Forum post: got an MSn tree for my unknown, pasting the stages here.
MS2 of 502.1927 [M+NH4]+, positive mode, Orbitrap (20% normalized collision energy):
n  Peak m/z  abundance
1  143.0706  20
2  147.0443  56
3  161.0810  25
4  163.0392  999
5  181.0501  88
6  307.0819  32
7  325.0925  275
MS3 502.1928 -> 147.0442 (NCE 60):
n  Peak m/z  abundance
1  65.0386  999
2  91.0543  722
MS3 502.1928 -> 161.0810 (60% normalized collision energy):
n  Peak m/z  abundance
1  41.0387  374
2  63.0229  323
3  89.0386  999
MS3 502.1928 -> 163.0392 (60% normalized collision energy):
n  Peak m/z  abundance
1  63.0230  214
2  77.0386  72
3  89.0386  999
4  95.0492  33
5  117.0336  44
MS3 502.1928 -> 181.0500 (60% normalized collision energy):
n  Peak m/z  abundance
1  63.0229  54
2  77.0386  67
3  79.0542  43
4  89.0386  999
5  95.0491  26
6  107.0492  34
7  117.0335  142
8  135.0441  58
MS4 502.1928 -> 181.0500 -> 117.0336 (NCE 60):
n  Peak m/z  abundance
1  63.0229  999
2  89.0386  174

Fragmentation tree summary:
C22H32NO12+ -(C13H25NO10)-> C9H7O2+
C22H32NO12+ -(C15H19NO8)-> C7H13O4+
C22H32NO12+ -(C13H25NO9)-> C9H7O3+
C22H32NO12+ -(C13H23NO8)-> C9H9O4+ -(CH4O3)-> C8H5O+
formula	C22H28O12
smiles	CC(COC1OC(COC(=O)C=Cc2ccc(O)c(O)c2)C(O)C(O)C1O)C1(O)COC(=O)C1
